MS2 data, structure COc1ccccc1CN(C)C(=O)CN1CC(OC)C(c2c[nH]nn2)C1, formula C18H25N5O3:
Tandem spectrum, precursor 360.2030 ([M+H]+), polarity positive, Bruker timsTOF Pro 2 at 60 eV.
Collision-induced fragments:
77.039|4[C6H5+] 78.034|3[C5H4N+] 80.050|9[C5H6N+]
86.061|12[C4H8NO+] 91.055|100[C7H7+] 92.052|18[C6H6N+]
93.071|5[C7H9+] 94.066|16[C6H8N+] 95.037|3
107.061|5[C6H7N2+] 108.069|6[C6H8N2+] 109.053|4[C4H5N4+]
109.077|3[C6H9N2+] 110.061|3[C6H8NO+] 112.077|3[C6H10NO+]
121.066|12[C8H9O+] 121.077|30[C7H9N2+] 138.067|4[C6H8N3O+]
149.083|27[C7H9N4+] 181.109|33[C8H13N4O+]
CCS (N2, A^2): 186.9
